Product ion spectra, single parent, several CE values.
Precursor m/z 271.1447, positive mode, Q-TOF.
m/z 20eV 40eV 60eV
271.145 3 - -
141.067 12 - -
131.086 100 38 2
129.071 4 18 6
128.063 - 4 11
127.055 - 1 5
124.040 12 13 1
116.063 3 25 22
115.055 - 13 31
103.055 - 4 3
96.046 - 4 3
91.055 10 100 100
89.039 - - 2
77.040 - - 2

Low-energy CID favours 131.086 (C10H11+), whereas high-energy CID favours 91.055 (C7H7+).
1. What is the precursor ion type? [M+H]+
2. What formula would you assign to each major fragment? 141.067 C6H9N2O2+; 131.086 C10H11+; 129.071 C10H9+; 128.063 C10H8+; 124.040 C6H6NO2+; 116.063 C9H8+; 115.055 C9H7+; 91.055 C7H7+
3. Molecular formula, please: C16H18N2O2
4. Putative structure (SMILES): CCc1nc(C(=O)NC2CC(c3ccccc3)C2)co1
